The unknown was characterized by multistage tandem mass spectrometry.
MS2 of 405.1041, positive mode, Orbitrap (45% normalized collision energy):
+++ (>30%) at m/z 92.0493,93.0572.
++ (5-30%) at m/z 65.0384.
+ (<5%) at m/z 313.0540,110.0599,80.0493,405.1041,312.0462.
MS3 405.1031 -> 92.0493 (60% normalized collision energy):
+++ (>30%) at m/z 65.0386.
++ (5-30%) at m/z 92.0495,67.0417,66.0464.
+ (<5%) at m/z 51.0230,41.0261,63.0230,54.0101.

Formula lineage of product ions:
C21H15ClFN6+ -(C15H9ClFN5)-> C6H6N+
Anyone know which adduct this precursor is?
[M+H]+
What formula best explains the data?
C21H14ClFN6
Annotated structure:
N#Cc1cnc2cnc(NCc3cccnc3)cc2c1Nc1ccc(F)c(Cl)c1
Identified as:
Tpl2 Kinase Inhibitor
